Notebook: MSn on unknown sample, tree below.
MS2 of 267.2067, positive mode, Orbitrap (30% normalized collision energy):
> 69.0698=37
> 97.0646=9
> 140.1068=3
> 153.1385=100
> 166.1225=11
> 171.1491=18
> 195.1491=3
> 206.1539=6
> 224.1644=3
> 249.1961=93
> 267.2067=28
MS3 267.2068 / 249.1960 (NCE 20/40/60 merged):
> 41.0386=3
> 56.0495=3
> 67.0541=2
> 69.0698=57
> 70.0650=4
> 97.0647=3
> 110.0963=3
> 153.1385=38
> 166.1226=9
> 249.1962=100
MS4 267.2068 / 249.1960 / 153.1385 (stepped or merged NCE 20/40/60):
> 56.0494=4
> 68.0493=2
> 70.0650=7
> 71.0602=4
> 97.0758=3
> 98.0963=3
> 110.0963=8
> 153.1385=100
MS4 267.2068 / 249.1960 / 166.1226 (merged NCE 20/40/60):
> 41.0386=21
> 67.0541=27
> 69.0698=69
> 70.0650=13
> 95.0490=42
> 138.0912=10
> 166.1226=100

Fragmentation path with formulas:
C15H27N2O2+, minus H2O gives C15H25N2O+, minus C6H8O gives C9H17N2+
C15H27N2O2+, minus H2O gives C15H25N2O+, minus C5H9N gives C10H16NO+
Question: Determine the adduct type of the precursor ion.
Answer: [M+H]+
Question: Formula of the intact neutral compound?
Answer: C15H26N2O2
Question: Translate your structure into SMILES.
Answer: O=C(C1CCCC1)N1CCN(CC(O)C2CC2)CC1
